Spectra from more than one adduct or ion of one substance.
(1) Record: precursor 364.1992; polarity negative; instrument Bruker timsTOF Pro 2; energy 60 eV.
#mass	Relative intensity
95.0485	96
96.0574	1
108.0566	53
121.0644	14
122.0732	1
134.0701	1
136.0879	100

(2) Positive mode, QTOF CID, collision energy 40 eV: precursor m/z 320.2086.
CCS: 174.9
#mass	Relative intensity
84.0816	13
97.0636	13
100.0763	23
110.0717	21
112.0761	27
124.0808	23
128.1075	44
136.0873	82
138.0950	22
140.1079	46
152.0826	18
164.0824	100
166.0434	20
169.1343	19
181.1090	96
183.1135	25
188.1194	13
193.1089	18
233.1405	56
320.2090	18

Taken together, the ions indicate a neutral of 319.2010 from 364.1992 as [M+HCOO]-, 319.2013 from 320.2086 as [M+H]+.
{"formula": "C16H25N5O2", "fragments": "from the [M+H]+ precursor, 233.1405 C12H17N4O+; 181.1090 C8H13N4O+; 164.0824 C8H10N3O+; 140.1079 C8H14NO+; 136.0873 C7H10N3+", "smiles": "Cc1nnc2n1CC(C(=O)NCC1(N3CCOCC3)CC1)CC2"}
